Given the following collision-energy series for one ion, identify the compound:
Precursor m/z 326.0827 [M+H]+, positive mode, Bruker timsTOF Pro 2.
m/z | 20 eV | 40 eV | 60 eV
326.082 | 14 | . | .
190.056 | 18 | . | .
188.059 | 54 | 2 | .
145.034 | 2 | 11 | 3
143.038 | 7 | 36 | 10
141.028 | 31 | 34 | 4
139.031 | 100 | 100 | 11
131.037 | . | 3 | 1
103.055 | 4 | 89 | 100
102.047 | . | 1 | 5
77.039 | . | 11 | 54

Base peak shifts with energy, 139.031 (C8H8Cl+) first, then 103.055 (C8H7+) at the top of the ramp.
Propose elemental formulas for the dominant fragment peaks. 188.059 C7H11ClN3O+; 143.038 C6H8ClN2+; 139.031 C8H8Cl+; 103.055 C8H7+; 77.039 C6H5+. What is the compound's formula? C15H17Cl2N3O. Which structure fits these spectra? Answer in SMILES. Cc1nn(CC(=O)NC(C)c2ccccc2Cl)c(C)c1Cl. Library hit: 2-(4-chloro-3,5-dimethyl-1H-pyrazol-1-yl)-N-[1-(2-chlorophenyl)ethyl]acetamide.
